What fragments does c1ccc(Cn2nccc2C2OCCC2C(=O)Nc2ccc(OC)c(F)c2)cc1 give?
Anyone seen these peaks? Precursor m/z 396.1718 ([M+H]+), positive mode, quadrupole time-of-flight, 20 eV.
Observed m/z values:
> 91.055 (10)
> 137.071 (13) [C7H9N2O+]
> 139.088 (24)
> 165.067 (29)
> 229.134 (10)
> 310.131 (11) [C21H16N3+]
> 378.161 (30) [C22H21FN3O2+]
> 396.173 (100) [C22H23FN3O3+]
